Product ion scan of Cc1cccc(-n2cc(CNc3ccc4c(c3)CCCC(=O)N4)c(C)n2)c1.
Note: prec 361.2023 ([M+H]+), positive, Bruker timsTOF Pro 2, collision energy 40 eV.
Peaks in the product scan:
185.1081 100 C12H13N2+
158.0969 31 C11H12N+
144.0812 23 C10H10N+
189.1025 15 C11H13N2O+
173.1080 11 C11H13N2+
130.0656 7 C9H8N+
69.0571 6 C4H7N+
361.2020 6 C22H25N4O+
170.0845 5 C11H10N2+
171.0918 3 C11H11N2+
169.0775 3 C11H9N2+
157.0864 3
143.0733 3 C10H9N+
118.0652 3 C8H8N+
168.0817 3 C12H10N+
156.0816 3 C11H10N+
